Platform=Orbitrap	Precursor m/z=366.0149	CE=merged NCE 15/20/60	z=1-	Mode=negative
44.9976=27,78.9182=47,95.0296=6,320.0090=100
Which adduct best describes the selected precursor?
[M+HCOO]-
What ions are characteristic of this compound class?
78.9182 = bromide
Formula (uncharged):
C15H13BrFNO
Connectivity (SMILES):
CC(NC(=O)c1ccc(F)cc1)c1ccc(Br)cc1
